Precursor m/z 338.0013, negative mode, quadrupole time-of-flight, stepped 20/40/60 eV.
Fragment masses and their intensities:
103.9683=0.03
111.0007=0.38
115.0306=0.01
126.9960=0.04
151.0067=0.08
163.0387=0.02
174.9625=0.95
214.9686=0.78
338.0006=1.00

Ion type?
[M-H]-
Identify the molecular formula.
C13H10ClN3O4S
What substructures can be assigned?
aniline nitrogen; sulfonamide; benzene ring; furan; aryl chloride
Any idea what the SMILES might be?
Cc1occc1-c1nnc(NS(=O)(=O)c2ccc(Cl)cc2)o1
